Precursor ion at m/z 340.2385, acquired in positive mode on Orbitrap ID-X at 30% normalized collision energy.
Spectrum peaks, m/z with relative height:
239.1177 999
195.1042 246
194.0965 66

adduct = [M+H]+
neutral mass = 339.2311
formula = C21H29N3O
rdbe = 9
class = Organoheterocyclic compounds > Pyridines and derivatives > Pheniramines
smiles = CC(C)N(CCC(C(N)=O)(c1ccccc1)c1ccccn1)C(C)C
name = disopyramide
